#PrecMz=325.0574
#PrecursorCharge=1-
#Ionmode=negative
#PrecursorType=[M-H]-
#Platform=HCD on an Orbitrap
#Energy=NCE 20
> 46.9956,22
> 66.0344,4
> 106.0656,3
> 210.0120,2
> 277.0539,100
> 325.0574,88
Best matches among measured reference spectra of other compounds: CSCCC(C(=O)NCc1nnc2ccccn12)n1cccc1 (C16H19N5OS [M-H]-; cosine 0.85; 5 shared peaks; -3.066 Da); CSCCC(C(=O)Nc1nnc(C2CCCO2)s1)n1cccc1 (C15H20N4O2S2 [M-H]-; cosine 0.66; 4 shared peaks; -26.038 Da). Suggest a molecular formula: C15H16ClFN2OS. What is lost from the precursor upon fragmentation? CH4S (methanethiol) to 277.0539. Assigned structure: c1cccn1C(CCSC)C(=O)Nc1ccc(F)c(Cl)c1.
